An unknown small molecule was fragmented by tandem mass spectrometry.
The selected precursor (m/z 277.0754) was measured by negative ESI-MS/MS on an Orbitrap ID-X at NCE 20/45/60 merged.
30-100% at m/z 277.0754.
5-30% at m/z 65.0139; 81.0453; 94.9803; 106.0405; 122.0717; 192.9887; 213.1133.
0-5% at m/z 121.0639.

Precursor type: [M-H]-. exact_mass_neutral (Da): 278.0837. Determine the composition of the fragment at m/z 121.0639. C6H7N3-. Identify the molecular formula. C12H14N4O2S. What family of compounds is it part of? Benzene and substituted derivatives / Benzenesulfonamides. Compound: Sulfisomidine. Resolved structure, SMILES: Cc1cc(NS(=O)(=O)c2ccc(N)cc2)nc(C)n1.
